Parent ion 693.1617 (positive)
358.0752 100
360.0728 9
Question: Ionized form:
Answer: [2M+Na]+
Question: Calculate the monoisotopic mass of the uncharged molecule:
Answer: 335.0859
Question: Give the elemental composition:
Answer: C16H18ClN3OS
Question: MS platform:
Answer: Bruker timsTOF Pro 2
Question: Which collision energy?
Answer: 40 eV
Question: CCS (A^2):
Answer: 249.6
